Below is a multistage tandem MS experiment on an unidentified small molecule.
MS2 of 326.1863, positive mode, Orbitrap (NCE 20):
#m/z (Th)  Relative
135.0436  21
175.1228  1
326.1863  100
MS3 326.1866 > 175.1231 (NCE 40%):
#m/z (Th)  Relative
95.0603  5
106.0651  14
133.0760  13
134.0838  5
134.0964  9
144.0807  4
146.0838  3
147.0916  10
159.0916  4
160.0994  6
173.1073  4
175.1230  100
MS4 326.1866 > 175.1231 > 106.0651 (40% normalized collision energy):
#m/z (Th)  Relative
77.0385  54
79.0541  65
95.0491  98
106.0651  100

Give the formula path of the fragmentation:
C19H24N3O2+ -(C8H9NO2)-> C11H15N2+ -(C4H7N)-> C7H8N+
Q: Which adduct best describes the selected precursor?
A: [M+H]+
Q: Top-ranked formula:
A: C19H23N3O2
Q: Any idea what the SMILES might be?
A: Cc1ccc(O)cc1C(=O)N1CCCC2c3ncn(C)c3CCC21
